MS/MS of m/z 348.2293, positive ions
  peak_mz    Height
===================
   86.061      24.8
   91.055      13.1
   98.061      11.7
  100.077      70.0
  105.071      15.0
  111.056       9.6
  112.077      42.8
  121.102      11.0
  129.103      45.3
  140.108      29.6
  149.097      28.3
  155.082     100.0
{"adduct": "[M+H]+", "neutral_mass": "347.2209", "candidate_formulas": "C19H29N3O3 (+3.3 ppm), C9H27F2N9O3 (+4.4 ppm), C16H33N3O3S (-6.4 ppm), C14H27F2N7O (-7.2 ppm), C16H31ClFN5 (-9.2 ppm); 19 CHNOPSFCl formulas within 10 ppm", "formula": "C19H29N3O3", "diagnostic_ions": "100.077 = methylene-morpholinium; 91.055 = benzyl/tropylium", "name": "N-[2-(4-hydroxy-3,5-dimethylphenyl)ethyl]-3-(morpholin-4-yl)pyrrolidine-1-carboxamide", "smiles": "Cc1cc(CCNC(=O)N2CCC(N3CCOCC3)C2)cc(C)c1O", "instrument": "Bruker timsTOF Pro 2", "collision_energy": "60 eV"}
